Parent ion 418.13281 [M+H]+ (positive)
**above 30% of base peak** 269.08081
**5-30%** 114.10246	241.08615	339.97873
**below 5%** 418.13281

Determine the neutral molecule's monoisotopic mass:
417.1246
Candidate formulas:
C13H23Cl2F2N7O2 (-0.7 ppm), C21H23NO6S (+2.2 ppm), C11H21F2N7O6S (+3.2 ppm), C9H23F4N7O3S2 (+3.7 ppm); 93 CHNOPSFCl formulas within 5 ppm
Composition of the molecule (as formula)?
C21H23NO6S
Main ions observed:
269.08081 C16H13O4+, 241.08615 C15H13O3+
Candidate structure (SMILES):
Cc1coc2c1c(C)cc1oc(=O)c(CC(=O)NC3(C)CCS(=O)(=O)C3)c(C)c12
Instrument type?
Orbitrap ID-X
Which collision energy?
15% (normalized)
